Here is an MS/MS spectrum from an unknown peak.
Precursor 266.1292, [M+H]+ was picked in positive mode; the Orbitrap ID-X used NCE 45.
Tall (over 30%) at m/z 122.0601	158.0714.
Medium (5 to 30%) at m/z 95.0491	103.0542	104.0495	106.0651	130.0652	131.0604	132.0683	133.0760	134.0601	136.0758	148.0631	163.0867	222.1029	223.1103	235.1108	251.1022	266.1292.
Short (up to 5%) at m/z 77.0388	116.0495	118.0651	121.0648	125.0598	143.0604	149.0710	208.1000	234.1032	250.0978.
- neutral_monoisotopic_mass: 265.1215
- Which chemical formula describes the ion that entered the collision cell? C16H16N3O+
- Which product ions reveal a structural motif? 77.0388 = phenyl
- What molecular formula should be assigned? C16H15N3O
- Double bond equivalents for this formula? 11
- What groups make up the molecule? methoxy; aniline nitrogen; benzene ring; pyrazole
- Which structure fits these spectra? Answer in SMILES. COc1ccc(Nc2ccn(-c3ccccc3)n2)cc1
